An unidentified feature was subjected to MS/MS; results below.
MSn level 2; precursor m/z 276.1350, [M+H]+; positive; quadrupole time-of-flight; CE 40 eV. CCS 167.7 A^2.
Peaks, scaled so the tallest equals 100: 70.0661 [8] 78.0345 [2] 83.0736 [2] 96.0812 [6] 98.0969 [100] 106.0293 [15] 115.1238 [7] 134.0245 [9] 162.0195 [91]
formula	C14H17N3O3
smiles	CN1CCC(NC(=O)c2cccc3oc(=O)[nH]c23)CC1
